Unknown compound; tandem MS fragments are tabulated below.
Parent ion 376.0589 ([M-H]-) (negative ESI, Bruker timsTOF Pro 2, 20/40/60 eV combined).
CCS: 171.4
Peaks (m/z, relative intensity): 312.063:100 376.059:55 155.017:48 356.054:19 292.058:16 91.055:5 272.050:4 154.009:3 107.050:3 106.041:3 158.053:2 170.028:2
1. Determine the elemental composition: C14H14F3N3O4S
2. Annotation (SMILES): C(n1nc(NS(=O)(=O)c2ccc(C(=O)O)c(C)c2)cc1C)C(F)(F)F
